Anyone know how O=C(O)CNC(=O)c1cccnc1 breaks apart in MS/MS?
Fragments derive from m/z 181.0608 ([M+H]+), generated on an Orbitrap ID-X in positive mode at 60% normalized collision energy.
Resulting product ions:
dominant [>30%]: 135.055 [C7H7N2O+] 108.044 [C6H6NO+] 107.060 [C6H7N2+] 96.044 80.049 [C5H6N+] 79.041 [C5H5N+]. intermediate [5-30%]: 117.044 [C7H5N2+] 111.031 105.044 [C6H5N2+] 78.033 [C5H4N+] 65.038 53.038. minor [<5%]: 134.047 [C7H6N2O+] 92.049.
